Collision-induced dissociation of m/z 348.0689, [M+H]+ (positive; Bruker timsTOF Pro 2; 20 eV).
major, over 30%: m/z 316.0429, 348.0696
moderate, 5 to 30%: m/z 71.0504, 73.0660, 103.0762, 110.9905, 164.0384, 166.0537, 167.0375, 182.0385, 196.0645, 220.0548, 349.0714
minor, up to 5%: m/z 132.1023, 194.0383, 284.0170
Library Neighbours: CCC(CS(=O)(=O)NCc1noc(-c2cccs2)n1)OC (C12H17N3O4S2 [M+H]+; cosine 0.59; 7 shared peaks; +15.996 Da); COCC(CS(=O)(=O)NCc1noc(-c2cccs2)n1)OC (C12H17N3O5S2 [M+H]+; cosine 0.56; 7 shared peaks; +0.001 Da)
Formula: C12H17N3O5S2
Neutral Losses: CH4O (methanol) to 316.0429
Name: 1,3-dimethoxy-N-{[5-(thiophen-2-yl)-1,2,4-oxadiazol-3-yl]methyl}propane-2-sulfonamide
Smiles: S(=O)(=O)(NCc1noc(-c2cccs2)n1)C(COC)COC
